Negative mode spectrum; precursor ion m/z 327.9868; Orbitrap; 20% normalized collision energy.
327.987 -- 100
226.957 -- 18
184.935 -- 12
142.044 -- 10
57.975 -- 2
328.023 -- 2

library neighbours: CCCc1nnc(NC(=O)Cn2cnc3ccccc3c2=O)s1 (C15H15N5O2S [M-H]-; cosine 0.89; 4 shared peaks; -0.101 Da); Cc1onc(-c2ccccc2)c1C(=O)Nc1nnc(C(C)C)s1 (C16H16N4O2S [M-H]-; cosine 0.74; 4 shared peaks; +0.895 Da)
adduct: [M-H]-
formula: C10H12BrN5OS
fragments: 184.935 C5H2BrN2O-; 142.044 C5H8N3S-
smiles: CC(C)c1nnc(NC(=O)Cn2cc(Br)cn2)s1
